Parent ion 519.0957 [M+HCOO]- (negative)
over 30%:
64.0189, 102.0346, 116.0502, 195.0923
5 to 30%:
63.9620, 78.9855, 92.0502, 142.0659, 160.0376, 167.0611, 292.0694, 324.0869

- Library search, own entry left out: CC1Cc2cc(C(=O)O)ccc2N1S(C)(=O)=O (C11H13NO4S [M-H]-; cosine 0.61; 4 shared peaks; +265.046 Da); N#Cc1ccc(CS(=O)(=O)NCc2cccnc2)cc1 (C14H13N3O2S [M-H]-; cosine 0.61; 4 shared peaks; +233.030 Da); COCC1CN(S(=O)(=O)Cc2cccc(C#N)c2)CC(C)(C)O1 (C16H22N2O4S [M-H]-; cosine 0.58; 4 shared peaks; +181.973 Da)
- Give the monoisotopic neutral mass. 474.0973
- Give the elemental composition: C22H17F3N4O3S
- Assigned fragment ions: 116.0502 C8H6N-, 102.0346 C7H4N-, 64.0189 C4H2N-
- Instrument: Orbitrap ID-X
- CE: NCE 60%
